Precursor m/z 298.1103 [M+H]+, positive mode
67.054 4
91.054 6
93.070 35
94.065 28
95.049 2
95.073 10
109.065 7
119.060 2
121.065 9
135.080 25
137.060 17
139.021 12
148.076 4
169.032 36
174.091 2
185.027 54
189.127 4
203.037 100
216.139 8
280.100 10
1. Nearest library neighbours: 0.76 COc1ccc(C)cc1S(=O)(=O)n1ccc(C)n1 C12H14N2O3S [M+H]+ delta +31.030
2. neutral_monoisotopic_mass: 297.1035
3. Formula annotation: C14H19NO4S
4. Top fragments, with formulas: 185.027 C8H9O3S+; 169.032 C8H9O2S+; 139.021 C7H7OS+; 94.065 C6H8N+; 93.070 C7H9+
5. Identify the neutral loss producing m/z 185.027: C6H11NO
6. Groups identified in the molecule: alcohol, methoxy, sulfonamide, benzene ring
7. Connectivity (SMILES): COc1ccc(C)cc1S(=O)(=O)N1CC(O)(C2CC2)C1
8. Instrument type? Orbitrap ID-X
9. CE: NCE 20%
